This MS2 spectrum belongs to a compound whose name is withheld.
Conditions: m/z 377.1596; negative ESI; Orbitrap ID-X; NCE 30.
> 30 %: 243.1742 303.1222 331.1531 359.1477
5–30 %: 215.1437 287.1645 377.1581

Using [M+HCOO]-, the arithmetic 377.1596 - 44.9982 gives 332.1614 Da for M.
There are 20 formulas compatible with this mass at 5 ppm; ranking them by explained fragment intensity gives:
C13H25N4O4P +0.2 ppm, 100%
C12H21FN6O4 +1.7 ppm, 100%
C19H24O5 -2.9 ppm, 100%
Coverage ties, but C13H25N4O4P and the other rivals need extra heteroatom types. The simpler C19H24O5 is right (-2.9 ppm; RDBE 8).
Interpreting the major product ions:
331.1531 C19H23O5-, loss of formic acid from the adduct (CH2O2)
303.1222 C17H19O5-, loss of C3H6O2 (methyl acetate or propionic acid)
287.1645 C18H23O3-, loss of C2H2O4
243.1742 C17H23O-, loss of C3H2O6
215.1437 C15H19O-, loss of C5H6O6
Which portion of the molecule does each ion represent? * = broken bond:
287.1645 *C1C2C3(C)CCC(O)C2(OC3=O)C2CCC3CC12CC3=C
The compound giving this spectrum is Gibberellin A61, C19H24O5, SMILES C=C1CC23CC1CCC2C12OC(=O)C(C)(CCC1O)C2C3C(=O)O.
Biosynthetic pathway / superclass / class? Terpenoids; Diterpenoids; Gibberellins
